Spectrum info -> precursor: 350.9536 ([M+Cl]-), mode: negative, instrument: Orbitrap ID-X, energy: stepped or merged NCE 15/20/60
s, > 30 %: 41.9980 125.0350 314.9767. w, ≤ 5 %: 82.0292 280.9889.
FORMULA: C12H10Cl2N2O2S
SMILES: O=c1cc(CSCc2ccc(Cl)c(Cl)c2)[nH]c(=O)[nH]1
